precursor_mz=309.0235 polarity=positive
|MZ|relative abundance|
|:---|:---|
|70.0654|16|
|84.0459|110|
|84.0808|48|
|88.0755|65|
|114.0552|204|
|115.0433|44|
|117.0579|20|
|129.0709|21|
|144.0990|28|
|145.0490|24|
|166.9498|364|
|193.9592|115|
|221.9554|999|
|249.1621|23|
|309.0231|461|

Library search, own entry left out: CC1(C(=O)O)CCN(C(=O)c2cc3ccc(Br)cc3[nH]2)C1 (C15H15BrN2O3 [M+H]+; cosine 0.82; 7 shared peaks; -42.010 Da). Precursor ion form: [M+H]+. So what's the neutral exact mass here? 308.0160. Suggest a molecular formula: C13H13BrN2O2. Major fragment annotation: 221.9554 C9H5BrNO+, 193.9592 C8H5BrN+, 114.0552 C5H8NO2+. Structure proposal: c1ccc2[nH]c(C(=O)N3CC(C)(O)C3)cc2c1Br. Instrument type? Bruker timsTOF Pro 2. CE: stepped 20/40/60 eV. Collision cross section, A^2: 164.2.
